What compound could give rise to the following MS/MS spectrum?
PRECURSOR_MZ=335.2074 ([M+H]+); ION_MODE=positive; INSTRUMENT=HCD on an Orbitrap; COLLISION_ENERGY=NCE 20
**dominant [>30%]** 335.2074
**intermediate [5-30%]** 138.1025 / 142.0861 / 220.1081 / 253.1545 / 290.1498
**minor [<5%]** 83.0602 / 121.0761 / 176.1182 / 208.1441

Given [M+H]+, one obtains M = 335.2074 - 1.0073 = 334.2001 Da.
Mass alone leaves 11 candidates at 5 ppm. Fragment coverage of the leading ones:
C17H26N4O3 -1.1 ppm, 100%
C12H27ClN8O +1.5 ppm, 84%
C11H27N8O2P +2.0 ppm, 64%
C10H26N10OS -3.2 ppm, 87%
C10H23FN10O2 +3.5 ppm, 79%
best_formula=C17H26N4O3 ppm_error=-1.1 rdbe=7
Sub-formulas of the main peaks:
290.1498 C15H20N3O3+, loss of dimethylamine or ethylamine (C2H7N)
253.1545 C13H21N2O3+, loss of C4H6N2
220.1081 C11H14N3O2+, loss of C6H13NO
142.0861 C7H12NO2+, loss of C10H15N3O
138.1025 C7H12N3+, loss of C10H15NO3
83.0602 C4H7N2+, loss of C13H20N2O3
The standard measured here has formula C17H26N4O3 and structure CCN1C(=O)CC(C(=O)N2CCOC(C)(C)C2)C1c1nccn1C.
